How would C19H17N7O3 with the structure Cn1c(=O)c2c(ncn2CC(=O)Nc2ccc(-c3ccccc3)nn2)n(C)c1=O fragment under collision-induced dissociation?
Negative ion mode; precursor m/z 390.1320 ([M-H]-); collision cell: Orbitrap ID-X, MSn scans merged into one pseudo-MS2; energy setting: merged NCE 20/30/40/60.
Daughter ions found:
[
179.057 = 100
164.034 = 37
390.130 = 28
122.036 = 25
219.052 = 13
79.018 = 11
94.041 = 10
65.998 = 10
170.072 = 8
135.008 = 7
107.013 = 6
196.051 = 6
135.031 = 6
79.030 = 5
136.052 = 3
]
